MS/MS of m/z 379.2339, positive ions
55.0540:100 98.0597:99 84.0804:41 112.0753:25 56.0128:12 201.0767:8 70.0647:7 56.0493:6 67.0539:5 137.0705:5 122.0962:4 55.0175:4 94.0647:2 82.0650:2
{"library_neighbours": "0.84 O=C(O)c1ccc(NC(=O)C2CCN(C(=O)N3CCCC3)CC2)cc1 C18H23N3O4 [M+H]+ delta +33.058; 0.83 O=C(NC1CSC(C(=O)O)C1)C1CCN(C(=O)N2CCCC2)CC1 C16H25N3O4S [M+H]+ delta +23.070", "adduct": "[M+H]+", "formula": "C19H30N4O4", "rdbe": "7", "smiles": "COCC1(c2noc(C3CCN(C(=O)N4CCCC4)CC3)n2)CCOCC1", "instrument": "Orbitrap ID-X", "collision_energy": "NCE 60%"}
